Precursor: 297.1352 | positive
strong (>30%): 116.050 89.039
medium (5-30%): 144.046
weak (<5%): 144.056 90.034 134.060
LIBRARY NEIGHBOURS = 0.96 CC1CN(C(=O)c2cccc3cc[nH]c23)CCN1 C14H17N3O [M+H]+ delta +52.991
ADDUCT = [M+H]+
CANDIDATE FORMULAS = C16H16N4O2 (+2.0 ppm), C12H24O6S (-4.8 ppm), C15H20O6 (+6.5 ppm), C9H13FN10O (+7.2 ppm); 28 CHNOPSFCl formulas within 10 ppm
FORMULA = C16H16N4O2
FRAGMENTS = 144.056 C8H6N3+; 144.046 C9H6NO+; 116.050 C8H6N+; 90.034 C6H4N+; 89.039 C7H5+
SMILES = O=C(NC1CC(O)C1n1cccn1)c1cccc(CC#N)c1
INSTRUMENT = Bruker timsTOF Pro 2
COLLISION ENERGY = 60 eV
CCS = 170.8
